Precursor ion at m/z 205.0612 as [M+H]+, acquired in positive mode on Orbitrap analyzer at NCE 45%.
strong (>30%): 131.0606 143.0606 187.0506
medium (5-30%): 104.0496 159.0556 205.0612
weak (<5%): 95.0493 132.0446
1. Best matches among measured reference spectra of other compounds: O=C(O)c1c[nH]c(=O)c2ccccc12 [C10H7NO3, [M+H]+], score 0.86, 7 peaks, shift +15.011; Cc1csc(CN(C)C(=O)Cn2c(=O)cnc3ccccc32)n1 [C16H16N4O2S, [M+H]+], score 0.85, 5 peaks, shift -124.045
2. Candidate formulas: C10H8N2O3 (+2.1 ppm), C5H11F3N2OS (-2.4 ppm), C8H10F2N2S (+3.2 ppm); 4 CHNOPSFCl formulas within 5 ppm
3. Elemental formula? C10H8N2O3
4. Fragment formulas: 187.0506 C10H7N2O2+; 159.0556 C9H7N2O+; 143.0606 C9H7N2+; 131.0606 C8H7N2+
5. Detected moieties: carboxylic acid; phenol; benzene ring; imidazole
6. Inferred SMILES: O=C(O)c1cc(-n2ccnc2)ccc1O
